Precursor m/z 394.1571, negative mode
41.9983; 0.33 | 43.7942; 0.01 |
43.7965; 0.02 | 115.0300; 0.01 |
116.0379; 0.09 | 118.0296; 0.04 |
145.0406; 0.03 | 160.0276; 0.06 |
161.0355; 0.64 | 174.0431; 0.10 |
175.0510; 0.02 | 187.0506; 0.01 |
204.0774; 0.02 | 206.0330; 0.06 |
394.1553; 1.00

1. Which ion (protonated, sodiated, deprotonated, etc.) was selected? [M-H]-
2. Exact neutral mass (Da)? 395.1645
3. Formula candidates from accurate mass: C22H22FN3O3 (-0.4 ppm), C15H22FN9OS (-2.1 ppm), C17H25N5O4S (+4.2 ppm); 49 CHNOPSFCl formulas within 5 ppm
4. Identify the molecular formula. C22H22FN3O3
5. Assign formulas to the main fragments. 174.0431 C9H6N2O2-; 161.0355 C8H5N2O2-; 160.0276 C8H4N2O2-; 116.0379 C7H4N2-; 41.9983 CNO-
6. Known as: Ketanserin
7. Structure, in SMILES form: O=C(c1ccc(F)cc1)C1CCN(CCn2c(=O)[nH]c3ccccc3c2=O)CC1
8. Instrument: Orbitrap ID-X, MSn scans merged into one pseudo-MS2
9. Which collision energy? NCE 20/40/60 merged
